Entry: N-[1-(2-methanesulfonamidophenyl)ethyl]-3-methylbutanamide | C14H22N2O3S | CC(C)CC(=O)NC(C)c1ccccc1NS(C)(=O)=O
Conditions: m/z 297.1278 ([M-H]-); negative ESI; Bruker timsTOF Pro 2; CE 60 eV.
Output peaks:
63.9616 (28) <O2S->; 76.9696 (74) <CHO2S->; 78.9853 (53) <CH3O2S->; 91.0428 (31) <C6H5N->; 92.0503 (74) <C6H6N->; 100.0762 (166) <C5H10NO->; 116.0510 (1000) <C8H6N->; 118.0669 (67) <C8H8N->
CCS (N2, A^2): 170.0
